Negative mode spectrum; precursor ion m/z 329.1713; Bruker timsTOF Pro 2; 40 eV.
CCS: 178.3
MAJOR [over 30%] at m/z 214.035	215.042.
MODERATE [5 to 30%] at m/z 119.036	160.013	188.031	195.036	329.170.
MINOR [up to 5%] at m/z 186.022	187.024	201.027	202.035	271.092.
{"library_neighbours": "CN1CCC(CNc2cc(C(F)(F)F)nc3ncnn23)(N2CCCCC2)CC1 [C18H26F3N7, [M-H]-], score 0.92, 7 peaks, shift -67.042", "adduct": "[M-H]-", "candidate_formulas": "C14H21F3N6 (+1.8 ppm), C15H29ClF2O3 (+3.8 ppm), C16H30N2OS2 (-4.2 ppm), C9H24F2N8OS (+7.2 ppm), C13H23FN6O3 (-9.1 ppm); 37 CHNOPSFCl formulas within 10 ppm", "formula": "C14H21F3N6", "smiles": "C(C)(C)N(CCNc1cc(C(F)(F)F)nc2ncnn12)C(C)C", "name": "N-{2-[bis(propan-2-yl)amino]ethyl}-5-(trifluoromethyl)-[1,2,4]triazolo[1,5-a]pyrimidin-7-amine"}
